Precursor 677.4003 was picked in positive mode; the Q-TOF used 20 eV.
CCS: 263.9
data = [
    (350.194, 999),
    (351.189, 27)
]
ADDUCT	[2M+Na]+
FORMULA	C18H25N5O
